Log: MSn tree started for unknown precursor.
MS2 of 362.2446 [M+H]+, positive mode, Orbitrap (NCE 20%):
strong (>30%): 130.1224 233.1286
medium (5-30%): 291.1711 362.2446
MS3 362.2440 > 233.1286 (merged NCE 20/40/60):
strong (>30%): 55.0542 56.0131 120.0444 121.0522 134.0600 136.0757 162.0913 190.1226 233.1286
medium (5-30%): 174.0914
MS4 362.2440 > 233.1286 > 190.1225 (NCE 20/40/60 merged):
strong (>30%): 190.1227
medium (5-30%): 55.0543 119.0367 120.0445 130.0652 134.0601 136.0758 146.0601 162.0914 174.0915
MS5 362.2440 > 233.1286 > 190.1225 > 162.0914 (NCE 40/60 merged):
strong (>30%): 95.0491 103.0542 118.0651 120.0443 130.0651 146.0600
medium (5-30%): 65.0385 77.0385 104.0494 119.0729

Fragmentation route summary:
C20H32N3O3+ -(C7H15NO)-> C13H17N2O2+ -(CHNO)-> C12H16NO+ -(C2H4)-> C10H12NO+
{"formula": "C20H31N3O3", "smiles": "COc1ccccc1N1CCC(NC(=O)N2CCCC2CC(C)O)CC1"}
